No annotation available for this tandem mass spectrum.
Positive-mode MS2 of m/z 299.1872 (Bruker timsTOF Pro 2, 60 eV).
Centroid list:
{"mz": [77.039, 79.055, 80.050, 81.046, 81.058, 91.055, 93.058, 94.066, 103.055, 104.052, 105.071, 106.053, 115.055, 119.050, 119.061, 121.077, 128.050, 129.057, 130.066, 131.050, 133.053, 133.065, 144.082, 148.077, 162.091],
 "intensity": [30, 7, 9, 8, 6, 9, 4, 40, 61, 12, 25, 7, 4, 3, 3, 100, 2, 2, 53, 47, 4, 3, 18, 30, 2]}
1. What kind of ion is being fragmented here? [M+H]+
2. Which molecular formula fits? C17H22N4O
3. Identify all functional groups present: amide; secondary amine; benzene ring; pyrazole
4. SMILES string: CNCCc1ccccc1C(=O)NC1CCCc2cn[nH]c21
5. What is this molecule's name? 2-[2-(methylamino)ethyl]-N-(4,5,6,7-tetrahydro-1H-indazol-7-yl)benzamide
